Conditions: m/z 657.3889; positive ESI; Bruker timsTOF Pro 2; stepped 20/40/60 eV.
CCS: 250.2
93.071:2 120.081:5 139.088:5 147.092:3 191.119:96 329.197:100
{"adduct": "[2M+H]+", "formula": "C18H24N4O2", "smiles": "Cc1n[nH]c(C)c1C1COCCN1C(=O)c1cccc(C(C)C)n1"}
